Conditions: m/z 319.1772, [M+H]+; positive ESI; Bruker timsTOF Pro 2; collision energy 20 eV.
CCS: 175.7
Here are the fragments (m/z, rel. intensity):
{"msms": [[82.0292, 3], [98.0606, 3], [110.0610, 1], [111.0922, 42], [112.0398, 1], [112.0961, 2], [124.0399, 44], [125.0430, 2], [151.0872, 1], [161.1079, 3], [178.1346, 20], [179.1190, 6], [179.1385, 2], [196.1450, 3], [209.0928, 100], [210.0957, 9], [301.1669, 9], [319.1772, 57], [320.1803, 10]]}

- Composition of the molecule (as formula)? C16H22N4O3
- Propose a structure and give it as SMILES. Cc1noc(C)c1C(=O)NC1CCOC1c1c(C)nn(C)c1C
